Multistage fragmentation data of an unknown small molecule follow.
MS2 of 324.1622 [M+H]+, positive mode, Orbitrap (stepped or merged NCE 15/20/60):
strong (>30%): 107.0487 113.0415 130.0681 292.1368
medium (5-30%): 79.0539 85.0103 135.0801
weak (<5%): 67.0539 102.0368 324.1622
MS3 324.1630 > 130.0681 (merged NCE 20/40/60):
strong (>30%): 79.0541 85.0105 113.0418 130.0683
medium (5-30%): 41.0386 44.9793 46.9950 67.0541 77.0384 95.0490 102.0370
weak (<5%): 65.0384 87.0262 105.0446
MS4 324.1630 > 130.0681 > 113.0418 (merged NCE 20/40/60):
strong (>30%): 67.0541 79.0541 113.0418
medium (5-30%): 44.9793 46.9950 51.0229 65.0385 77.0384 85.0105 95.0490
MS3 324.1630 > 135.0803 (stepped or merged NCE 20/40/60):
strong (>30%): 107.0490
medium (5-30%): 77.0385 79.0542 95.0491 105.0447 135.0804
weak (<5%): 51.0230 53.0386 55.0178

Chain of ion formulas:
C17H26NO3S+ -(C11H14O3)-> C6H12NS+ -(H3N)-> C6H9S+
C17H26NO3S+ -(C8H15NO2S)-> C9H11O+
Elemental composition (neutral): C17H25NO3S. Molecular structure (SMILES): CCOc1ccc(CC(=O)NCC2(OC)CCSCC2)cc1.
